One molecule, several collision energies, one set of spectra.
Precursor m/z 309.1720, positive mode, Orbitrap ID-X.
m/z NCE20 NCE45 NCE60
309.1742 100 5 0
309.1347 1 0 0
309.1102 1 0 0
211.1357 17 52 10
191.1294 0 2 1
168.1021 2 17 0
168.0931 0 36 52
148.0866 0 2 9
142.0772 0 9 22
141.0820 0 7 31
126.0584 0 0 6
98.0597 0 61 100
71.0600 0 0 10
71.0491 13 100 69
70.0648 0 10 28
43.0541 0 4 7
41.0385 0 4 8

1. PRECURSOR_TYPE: [M+H]+
2. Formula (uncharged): C15H21FN4O2
3. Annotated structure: CCc1ncnc(N2CCN(C(=O)C3CCCO3)CC2)c1F
